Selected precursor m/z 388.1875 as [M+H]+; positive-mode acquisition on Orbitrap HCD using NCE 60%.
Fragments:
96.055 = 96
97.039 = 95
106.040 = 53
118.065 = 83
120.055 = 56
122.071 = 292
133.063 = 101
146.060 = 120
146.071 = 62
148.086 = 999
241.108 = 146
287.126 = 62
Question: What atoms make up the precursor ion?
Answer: C21H22N7O+
Question: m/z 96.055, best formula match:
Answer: C4H6N3+
Question: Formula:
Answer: C21H21N7O
Question: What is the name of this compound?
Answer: 1-{6-[4-(PYRIMIDIN-2-YL)PIPERAZIN-1-YL]PYRIDAZINE-3-CARBONYL}-2,3-DIHYDRO-1H-INDOLE
Question: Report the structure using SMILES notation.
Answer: N1(c2ccc(C(=O)N3CCc4ccccc43)nn2)CCN(c2ncccn2)CC1
